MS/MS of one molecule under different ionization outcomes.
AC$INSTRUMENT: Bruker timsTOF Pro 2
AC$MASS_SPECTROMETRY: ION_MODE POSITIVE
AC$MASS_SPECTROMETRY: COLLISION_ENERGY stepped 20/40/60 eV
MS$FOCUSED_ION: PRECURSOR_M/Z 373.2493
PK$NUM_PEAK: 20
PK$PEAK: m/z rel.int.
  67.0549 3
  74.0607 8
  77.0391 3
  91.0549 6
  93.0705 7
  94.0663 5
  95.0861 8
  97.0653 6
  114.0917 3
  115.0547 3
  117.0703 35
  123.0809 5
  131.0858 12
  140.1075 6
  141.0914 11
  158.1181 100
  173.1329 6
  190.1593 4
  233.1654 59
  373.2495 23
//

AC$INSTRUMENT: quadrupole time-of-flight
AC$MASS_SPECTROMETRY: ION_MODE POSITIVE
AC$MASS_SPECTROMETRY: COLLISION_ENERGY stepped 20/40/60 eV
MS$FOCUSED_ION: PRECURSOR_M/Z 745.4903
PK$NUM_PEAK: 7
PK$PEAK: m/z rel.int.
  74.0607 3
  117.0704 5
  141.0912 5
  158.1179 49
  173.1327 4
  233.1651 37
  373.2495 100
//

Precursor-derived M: 372.2420 from 373.2493 as [M+H]+; 372.2415 from 745.4903 as [2M+H]+.
1. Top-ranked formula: C22H32N2O3
2. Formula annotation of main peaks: from the [2M+H]+ precursor, 373.2495 C22H33N2O3+, 233.1651 C14H21N2O+, 158.1179 C8H16NO2+, 141.0912 C8H13O2+, 117.0704 C9H9+
3. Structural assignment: CC(C)C1CC(CNC(=O)NC2CCOC3(CCOC3)C2)c2ccccc21
